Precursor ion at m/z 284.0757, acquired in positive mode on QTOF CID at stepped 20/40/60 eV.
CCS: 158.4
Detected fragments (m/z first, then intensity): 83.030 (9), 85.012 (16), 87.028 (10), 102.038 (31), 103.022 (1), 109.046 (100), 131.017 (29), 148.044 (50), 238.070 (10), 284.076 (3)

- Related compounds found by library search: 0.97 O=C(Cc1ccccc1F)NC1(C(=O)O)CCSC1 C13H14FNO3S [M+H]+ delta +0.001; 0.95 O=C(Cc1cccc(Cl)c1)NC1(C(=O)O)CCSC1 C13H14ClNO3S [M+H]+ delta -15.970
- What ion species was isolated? [M+H]+
- So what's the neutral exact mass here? 283.0678
- Provide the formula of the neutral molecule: C13H14FNO3S
- Signature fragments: 109.046 = fluorobenzyl
- Identity: 3-[2-(4-fluorophenyl)acetamido]thiolane-3-carboxylic acid
- Please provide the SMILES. O=C(Cc1ccc(F)cc1)NC1(C(=O)O)CCSC1
